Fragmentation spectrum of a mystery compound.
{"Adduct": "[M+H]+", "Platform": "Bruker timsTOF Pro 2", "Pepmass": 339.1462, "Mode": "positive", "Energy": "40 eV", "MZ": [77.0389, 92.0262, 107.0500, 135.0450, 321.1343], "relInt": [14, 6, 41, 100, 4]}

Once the [M+H]+ adduct is accounted for, M = 339.1462 - 1.0073 = 338.1389 Da.
Formula: C18H18N4O3, +3.1 ppm, RDBE 12 (one of 51 candidates at 10 ppm).
MS2 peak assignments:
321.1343 C18H17N4O2+, loss of water (H2O)
135.0450 C8H7O2+, loss of C10H12N4O; methylenedioxybenzyl or methoxybenzoyl
107.0500 C7H7O+, loss of C11H12N4O2
92.0262 C4H2N3+, loss of C14H17NO3
77.0389 C6H5+, loss of C12H14N4O3; phenyl
Fragments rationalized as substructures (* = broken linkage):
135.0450 *C(=O)c1cccc(OC)c1
107.0500 *c1cccc(OC)c1
It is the C18H18N4O3 compound drawn as COc1cccc(C(=O)Nc2cccc(OCCn3cncn3)c2)c1.
